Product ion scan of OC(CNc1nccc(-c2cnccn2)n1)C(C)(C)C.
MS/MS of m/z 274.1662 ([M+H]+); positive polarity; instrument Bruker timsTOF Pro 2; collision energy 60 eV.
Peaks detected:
#mass,I(rel)
78.034,8
79.029,25
105.045,94
106.042,72
117.045,19
118.053,94
119.051,15
130.041,14
131.035,17
131.049,54
132.056,68
133.064,32
142.041,8
144.056,12
145.064,19
157.052,92
158.060,100
159.067,60
169.052,6
186.078,19
Ion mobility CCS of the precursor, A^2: 167.6
